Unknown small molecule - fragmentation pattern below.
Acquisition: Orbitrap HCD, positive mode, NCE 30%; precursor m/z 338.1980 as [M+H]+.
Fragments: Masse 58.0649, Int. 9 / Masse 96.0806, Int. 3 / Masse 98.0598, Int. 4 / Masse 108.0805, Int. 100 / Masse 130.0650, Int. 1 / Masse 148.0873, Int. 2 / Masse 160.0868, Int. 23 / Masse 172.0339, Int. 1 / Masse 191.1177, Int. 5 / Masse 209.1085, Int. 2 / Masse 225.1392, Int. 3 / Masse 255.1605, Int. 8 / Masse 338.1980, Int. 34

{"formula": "C19H23N5O", "rdbe": "11", "groups": "aniline nitrogen, benzene ring, pyrimidine", "smiles": "Cc1nc(Nc2nc(=O)cc(CCC(C)C)[nH]2)nc2c(C)cccc12"}
